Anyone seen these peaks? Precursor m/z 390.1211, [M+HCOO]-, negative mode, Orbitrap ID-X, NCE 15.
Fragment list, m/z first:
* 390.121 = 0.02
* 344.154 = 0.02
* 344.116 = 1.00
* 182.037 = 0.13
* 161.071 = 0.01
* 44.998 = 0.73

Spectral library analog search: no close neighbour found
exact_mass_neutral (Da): 345.1244
Which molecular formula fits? C18H20ClN3O2
Exercise: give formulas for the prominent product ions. 344.116 C18H19ClN3O2-
Translate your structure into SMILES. Cn1nc2c(cc1=O)CC(NC(=O)CCc1cccc(Cl)c1)CC2
